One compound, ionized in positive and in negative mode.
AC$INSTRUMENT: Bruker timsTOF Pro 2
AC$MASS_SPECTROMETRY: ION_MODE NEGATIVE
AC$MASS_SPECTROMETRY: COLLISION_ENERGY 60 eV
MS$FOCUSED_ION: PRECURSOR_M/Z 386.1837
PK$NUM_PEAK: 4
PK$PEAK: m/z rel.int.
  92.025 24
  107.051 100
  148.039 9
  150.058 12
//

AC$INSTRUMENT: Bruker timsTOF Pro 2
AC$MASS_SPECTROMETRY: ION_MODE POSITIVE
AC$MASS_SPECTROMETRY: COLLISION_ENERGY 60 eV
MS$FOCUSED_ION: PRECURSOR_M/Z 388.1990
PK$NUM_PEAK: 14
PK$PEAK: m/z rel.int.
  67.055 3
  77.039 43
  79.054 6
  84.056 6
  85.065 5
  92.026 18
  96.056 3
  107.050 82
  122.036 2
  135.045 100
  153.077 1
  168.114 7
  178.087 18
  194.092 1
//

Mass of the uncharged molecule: 387.1910 from 386.1837 as [M-H]-; 387.1917 from 388.1990 as [M+H]+.
Which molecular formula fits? C19H25N5O4. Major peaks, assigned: from the [M+H]+ precursor, 178.087 C10H12NO2+, 135.045 C8H7O2+, 107.050 C7H7O+, 92.026 C4H2N3+, 77.039 C6H5+. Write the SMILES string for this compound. c1ccc(OC)cc1C(=O)NCCNC(=O)Nc1cnn(CC2CCCO2)c1.
